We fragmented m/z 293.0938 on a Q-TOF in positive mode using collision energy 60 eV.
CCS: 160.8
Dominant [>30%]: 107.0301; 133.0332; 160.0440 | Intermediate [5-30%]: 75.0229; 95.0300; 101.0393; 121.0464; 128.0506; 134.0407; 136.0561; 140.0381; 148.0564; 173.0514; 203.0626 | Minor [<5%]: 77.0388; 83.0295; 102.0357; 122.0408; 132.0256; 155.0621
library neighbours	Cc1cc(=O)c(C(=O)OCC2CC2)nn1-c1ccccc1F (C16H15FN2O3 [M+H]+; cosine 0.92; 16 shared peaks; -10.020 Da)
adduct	[M+H]+
candidate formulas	C8H19Cl2FN4O2 (-1.3 ppm), C14H13FN2O4 (+2.0 ppm), C15H9FN6 (-2.6 ppm), C22H12O (-7.8 ppm); 47 CHNOPSFCl formulas within 10 ppm
formula	C14H13FN2O4
smiles	Cc1cc(=O)c(C(=O)OCCO)nn1-c1ccccc1F
